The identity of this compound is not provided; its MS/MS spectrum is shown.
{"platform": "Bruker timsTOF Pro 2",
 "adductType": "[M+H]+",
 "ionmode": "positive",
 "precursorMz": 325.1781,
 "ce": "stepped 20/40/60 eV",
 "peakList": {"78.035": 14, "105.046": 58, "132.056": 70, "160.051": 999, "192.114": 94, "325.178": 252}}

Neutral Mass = 324.1699
Precursor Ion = C17H21N6O+
Fragments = 192.114 C10H14N3O+, 160.051 C8H6N3O+, 132.056 C7H6N3+, 105.046 C6H5N2+
Formula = C17H20N6O
Rdbe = 11
Groups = amide, piperidine, pyrazole, pyrimidine
Smiles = Cc1ccn2ncc(C(=O)N3CCCC(c4cc(C)[nH]n4)C3)c2n1
Name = 3-(5-methyl-1H-pyrazol-3-yl)-1-{5-methylpyrazolo[1,5-a]pyrimidine-3-carbonyl}piperidine
